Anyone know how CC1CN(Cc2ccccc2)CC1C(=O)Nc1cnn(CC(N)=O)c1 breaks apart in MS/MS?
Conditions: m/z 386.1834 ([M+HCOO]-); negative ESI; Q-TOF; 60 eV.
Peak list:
WEAK, <5%: 137.0701 [C7H9N2O-] | MEDIUM, 5-30%: 95.0250 [C4H3N2O-] / 108.0331 / 109.0645 [C7H9O-] / 158.0578 / 191.0926 [C9H11N4O-] / 243.1497 / 281.1416 [C16H17N4O-] | STRONG, >30%: 108.0216 [C4H2N3O-]
CCS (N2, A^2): 274.3
